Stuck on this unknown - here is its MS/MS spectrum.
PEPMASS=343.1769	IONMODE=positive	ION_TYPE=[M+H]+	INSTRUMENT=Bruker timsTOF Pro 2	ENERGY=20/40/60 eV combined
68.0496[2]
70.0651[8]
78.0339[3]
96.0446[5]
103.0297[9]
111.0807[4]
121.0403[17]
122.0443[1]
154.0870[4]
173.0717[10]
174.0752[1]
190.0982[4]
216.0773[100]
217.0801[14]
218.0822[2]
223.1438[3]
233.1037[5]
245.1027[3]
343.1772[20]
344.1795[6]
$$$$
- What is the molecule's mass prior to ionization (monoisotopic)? 342.1692
- Ion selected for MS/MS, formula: C18H23N4O3+
- Assign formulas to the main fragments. 216.0773 C11H10N3O2+, 173.0717 C10H9N2O+, 121.0403 C6H5N2O+, 103.0297 C6H3N2+, 70.0651 C4H8N+
- What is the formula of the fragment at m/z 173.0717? C10H9N2O+
- Loss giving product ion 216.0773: C7H13NO
- Any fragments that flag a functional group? 70.0651 = pyrrolinium (proline/pyrrolidine immonium)
- Molecular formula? C18H22N4O3
- how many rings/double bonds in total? 10
- Present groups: nitrile; urea; pyridine; pyrrolidine
- Propose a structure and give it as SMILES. N#Cc1ccc(OC2CCN(C(=O)NC3CC34CCOCC4)C2)nc1
